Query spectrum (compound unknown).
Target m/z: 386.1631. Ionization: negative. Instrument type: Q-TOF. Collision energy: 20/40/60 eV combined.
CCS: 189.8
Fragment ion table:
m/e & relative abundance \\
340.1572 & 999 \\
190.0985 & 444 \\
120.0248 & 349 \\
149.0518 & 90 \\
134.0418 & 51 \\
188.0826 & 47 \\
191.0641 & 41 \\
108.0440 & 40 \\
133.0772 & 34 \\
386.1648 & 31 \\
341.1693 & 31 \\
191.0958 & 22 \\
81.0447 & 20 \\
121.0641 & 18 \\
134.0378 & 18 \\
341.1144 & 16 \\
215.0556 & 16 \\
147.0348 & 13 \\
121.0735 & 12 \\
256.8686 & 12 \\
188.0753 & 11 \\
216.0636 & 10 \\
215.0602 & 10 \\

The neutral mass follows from [M+HCOO]- as 386.1631 - 44.9982 = 341.1649 Da.
Accurate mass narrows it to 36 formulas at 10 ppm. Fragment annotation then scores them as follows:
C18H20FN5O -0.9 ppm, 99%
C15H21F2N5O2 -4.2 ppm, 98%
C13H23N7O2S +4.4 ppm, 98%
C18H23N5S -7.4 ppm, 99%
Equal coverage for C18H20FN5O and C18H23N5S in the MS/MS; the formula we report is C18H20FN5O (-0.9 ppm, RDBE 11).
Observed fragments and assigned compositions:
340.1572 C18H19FN5O-, loss of formic acid from the adduct (CH2O2)
190.0985 C10H12N3O-, loss of C9H9FN2O2
149.0518 C8H6FN2-, loss of C11H15N3O3
134.0418 C8H5FN-, loss of C11H16N4O3
120.0248 C7H3FN-, loss of C12H18N4O3
Final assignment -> 2-fluoro-4-({[(2R,3R)-1-methyl-2-(1-methyl-1H-pyrazol-5-yl)-6-oxopiperidin-3-yl]amino}methyl)benzonitrile, C18H20FN5O, CN1C(=O)CCC(NCc2ccc(C#N)c(F)c2)C1c1ccnn1C
Spatial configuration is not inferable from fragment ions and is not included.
